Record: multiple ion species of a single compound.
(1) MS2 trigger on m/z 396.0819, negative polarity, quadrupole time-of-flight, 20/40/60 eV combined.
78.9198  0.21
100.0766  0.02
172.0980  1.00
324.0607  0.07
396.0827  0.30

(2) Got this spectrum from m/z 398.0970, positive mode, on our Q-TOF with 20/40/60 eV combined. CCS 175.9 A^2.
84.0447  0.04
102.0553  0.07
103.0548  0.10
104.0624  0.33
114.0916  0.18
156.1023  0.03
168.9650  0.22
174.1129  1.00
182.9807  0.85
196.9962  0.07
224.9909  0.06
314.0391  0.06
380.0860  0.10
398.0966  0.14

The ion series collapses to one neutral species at 397.0892 from 396.0819 as [M-H]-; 397.0897 from 398.0970 as [M+H]+.
{"formula": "C18H24BrNO4", "fragments": "from the [M-H]- precursor, 324.0607 C15H19BrNO2-; 172.0980 C8H14NO3-; 78.9198 Br-", "smiles": "CC(CC(=O)N(CCC(=O)O)C1CCOCC1)c1ccccc1Br"}
